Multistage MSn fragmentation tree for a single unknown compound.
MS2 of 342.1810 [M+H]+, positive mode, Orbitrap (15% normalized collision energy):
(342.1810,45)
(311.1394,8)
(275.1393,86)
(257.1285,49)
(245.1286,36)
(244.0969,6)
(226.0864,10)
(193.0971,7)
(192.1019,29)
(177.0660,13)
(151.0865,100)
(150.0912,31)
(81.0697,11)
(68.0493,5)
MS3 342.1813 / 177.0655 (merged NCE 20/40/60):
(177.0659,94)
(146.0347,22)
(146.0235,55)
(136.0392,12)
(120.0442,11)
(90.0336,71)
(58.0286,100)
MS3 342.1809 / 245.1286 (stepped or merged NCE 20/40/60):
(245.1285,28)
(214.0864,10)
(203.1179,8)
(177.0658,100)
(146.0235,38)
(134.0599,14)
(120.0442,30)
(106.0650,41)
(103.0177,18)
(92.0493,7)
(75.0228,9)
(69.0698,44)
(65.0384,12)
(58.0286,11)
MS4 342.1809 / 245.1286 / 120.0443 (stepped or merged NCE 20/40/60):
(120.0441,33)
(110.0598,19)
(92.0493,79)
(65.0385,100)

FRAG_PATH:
C19H24N3O3+, minus C10H15NO gives C9H9N2O2+
C19H24N3O3+, minus C5H7NO gives C14H17N2O2+, minus C7H11NO gives C7H6NO+
formula	C19H23N3O3
smiles	C1COCCC1(CC(=O)Nc1cccc(C(=O)NC)c1)n1cccc1
